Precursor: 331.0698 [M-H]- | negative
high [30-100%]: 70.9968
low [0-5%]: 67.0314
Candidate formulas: C9H15F3N4O4S (+1.4 ppm), C15H16N4OS2 (+1.6 ppm), C12H20ClF2O4P (+4.5 ppm), C8H21N4O4PS2 (+8.7 ppm); 91 CHNOPSFCl formulas within 10 ppm. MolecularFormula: C15H16N4OS2. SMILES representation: Cc1nc(-c2ccsc2)sc1C(=O)NC(C)Cn1ccnc1. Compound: N-[1-(1H-imidazol-1-yl)propan-2-yl]-4-methyl-2-(thiophen-3-yl)-1,3-thiazole-5-carboxamide. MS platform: Bruker timsTOF Pro 2. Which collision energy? 60 eV. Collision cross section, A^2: 182.9.
